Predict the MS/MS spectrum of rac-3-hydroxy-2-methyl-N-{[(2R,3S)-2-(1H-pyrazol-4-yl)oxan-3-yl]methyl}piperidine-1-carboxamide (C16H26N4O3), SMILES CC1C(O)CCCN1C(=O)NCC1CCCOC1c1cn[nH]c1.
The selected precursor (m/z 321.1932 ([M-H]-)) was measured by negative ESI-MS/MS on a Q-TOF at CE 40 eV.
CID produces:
strong (>30%): 151.0875 [C8H11N2O-]
medium (5-30%): 106.0541 [C6H6N2-] 133.0770 [C8H9N2-]
weak (<5%): 121.0767 [C7H9N2-]
